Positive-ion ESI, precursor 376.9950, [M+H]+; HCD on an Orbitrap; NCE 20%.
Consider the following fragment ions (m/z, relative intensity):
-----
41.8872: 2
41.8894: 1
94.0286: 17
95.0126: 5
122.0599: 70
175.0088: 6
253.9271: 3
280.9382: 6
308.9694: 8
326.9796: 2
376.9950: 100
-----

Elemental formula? C16H13BrN2O2S
Library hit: N-[4-(4-bromophenyl)-1,3-thiazol-2-yl]-N-ethylfuran-2-carboxamide
Putative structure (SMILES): n1c(-c2ccc(Br)cc2)csc1N(CC)C(=O)c1ccco1
